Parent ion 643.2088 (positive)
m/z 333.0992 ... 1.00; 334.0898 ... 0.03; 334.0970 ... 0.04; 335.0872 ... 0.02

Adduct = [2M+Na]+
Neutral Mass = 310.1100
Formula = C13H18N4O3S
Fragments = 333.0992 C13H18N4NaO3S+
Rdbe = 7
Instrument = Bruker timsTOF Pro 2
Collision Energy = 20/40/60 eV combined
Ccs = 236.2
